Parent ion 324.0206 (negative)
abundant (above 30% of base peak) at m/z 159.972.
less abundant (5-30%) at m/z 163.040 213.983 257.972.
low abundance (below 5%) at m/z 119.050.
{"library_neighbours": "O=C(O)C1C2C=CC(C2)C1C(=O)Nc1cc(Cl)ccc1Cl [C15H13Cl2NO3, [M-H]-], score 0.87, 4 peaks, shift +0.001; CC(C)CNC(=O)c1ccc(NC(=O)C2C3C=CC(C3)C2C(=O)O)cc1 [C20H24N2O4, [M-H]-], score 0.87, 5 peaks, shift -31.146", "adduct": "[M-H]-", "candidate_formulas": "C14H5ClFN7 (-0.1 ppm), C15H13Cl2NO3 (+1.9 ppm), C10H6F2N7O2P (-3.0 ppm), C11H6ClF2N7O (-3.6 ppm); 46 CHNOPSFCl formulas within 5 ppm", "formula": "C15H13Cl2NO3", "fragments": "213.983 C9H6Cl2NO-; 163.040 C9H7O3-; 159.972 C6H4Cl2N-; 119.050 C8H7O-", "rdbe": "9", "smiles": "O=C(O)C1C2C=CC(C2)C1C(=O)Nc1ccc(Cl)c(Cl)c1", "instrument": "Orbitrap ID-X", "collision_energy": "30% (normalized)"}
